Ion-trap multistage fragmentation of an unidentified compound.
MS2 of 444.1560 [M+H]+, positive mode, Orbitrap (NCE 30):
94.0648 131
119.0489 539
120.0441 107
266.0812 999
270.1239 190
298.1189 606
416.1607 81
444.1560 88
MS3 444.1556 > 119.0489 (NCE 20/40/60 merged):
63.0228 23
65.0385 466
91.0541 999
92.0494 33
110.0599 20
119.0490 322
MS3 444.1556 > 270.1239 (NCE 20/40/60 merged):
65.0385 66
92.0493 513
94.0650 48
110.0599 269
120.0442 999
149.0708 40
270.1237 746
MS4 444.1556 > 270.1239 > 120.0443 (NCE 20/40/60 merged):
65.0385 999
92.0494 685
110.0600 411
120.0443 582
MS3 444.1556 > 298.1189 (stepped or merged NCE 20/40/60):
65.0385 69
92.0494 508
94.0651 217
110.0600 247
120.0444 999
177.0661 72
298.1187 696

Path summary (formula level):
C25H22N3O5+ -(C17H15N3O4)-> C8H7O+
C25H22N3O5+ -(C10H6O3)-> C15H16N3O2+ -(C8H10N2O)-> C7H6NO+
C25H22N3O5+ -(C9H6O2)-> C16H16N3O3+
Molecular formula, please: C25H21N3O5
Structure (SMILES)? O=C1Nc2cc(NC(=O)c3cccc(NC(=O)C4Cc5ccccc5O4)c3)ccc2OC1C
